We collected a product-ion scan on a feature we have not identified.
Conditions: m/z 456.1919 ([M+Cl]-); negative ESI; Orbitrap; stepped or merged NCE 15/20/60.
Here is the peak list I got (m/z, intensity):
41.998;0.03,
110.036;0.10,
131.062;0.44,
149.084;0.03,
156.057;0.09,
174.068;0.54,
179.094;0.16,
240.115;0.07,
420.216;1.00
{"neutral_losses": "ClH (hydrogen chloride) to 420.216", "formula": "C22H27N7O2", "smiles": "Cc1nc2c(C(=O)NC3CCCN(c4cc(N5CCOCC5)ncn4)C3)cccc2[nH]1"}
